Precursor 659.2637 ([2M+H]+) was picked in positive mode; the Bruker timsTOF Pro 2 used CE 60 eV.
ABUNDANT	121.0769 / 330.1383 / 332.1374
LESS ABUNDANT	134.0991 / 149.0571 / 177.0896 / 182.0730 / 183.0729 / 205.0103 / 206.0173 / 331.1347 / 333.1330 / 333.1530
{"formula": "C18H20ClN3O", "fragments": "182.0730 C10H13ClN+, 121.0769 C7H9N2+", "groups": "amide, benzene ring, pyrazole, aryl chloride", "name": "N-{1-[(3-chlorophenyl)methyl]cyclopropyl}-4,5,6,7-tetrahydro-1H-indazole-4-carboxamide", "smiles": "C1Cc2[nH]ncc2C(C(=O)NC2(Cc3cccc(Cl)c3)CC2)C1"}
